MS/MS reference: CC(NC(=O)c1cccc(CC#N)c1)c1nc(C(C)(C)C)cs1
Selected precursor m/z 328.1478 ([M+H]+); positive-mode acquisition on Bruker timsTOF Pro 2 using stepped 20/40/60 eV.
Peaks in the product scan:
Product m/z,Abund
89.039,0.02
112.022,0.03
116.050,0.06
133.065,0.04
134.061,0.02
138.038,0.06
144.045,0.06
152.053,0.25
153.061,0.28
168.085,1.00
170.081,0.05
328.148,0.25
Ion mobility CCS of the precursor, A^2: 183.2
